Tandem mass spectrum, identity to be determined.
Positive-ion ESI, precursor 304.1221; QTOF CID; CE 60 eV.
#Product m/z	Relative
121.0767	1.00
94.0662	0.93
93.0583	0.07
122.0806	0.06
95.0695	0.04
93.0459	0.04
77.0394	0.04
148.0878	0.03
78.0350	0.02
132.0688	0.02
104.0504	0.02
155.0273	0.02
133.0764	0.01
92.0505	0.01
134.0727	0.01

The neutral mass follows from [M+H]+ as 304.1221 - 1.0073 = 303.1148 Da.
Elemental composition C16H18ClN3O (+3.2 ppm, RDBE 9), picked from 35 formulas within 10 ppm.
With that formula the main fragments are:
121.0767 C7H9N2+, loss of C9H10ClNO
93.0583 C6H7N+, loss of C10H12ClN2O
77.0394 C6H5+, loss of C10H14ClN3O; phenyl
Confirmed: COc1ccc(CN2CCc3nccc(N)c3C2)cc1Cl (C16H18ClN3O).
